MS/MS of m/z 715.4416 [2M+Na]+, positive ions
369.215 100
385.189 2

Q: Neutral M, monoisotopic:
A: 346.2256
Q: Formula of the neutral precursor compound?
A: C20H30N2O3
Q: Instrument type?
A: Bruker timsTOF Pro 2
Q: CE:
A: stepped 20/40/60 eV
Q: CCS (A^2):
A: 262.1
